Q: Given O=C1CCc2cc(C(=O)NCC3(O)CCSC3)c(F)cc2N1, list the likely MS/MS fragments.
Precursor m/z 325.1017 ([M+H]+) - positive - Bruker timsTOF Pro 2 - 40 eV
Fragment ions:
{192.0460, 100} "C10H7FNO2+"
{164.0510, 5} "C9H7FNO+"
{155.0855, 31}
{136.0561, 3} "C8H7FN+"
{103.1230, 3}
{101.0221, 3}
{99.0265, 60} "C5H7S+"
{86.0967, 16} "C5H12N+"
{65.0385, 3} "C5H5+"
CCS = 175.8
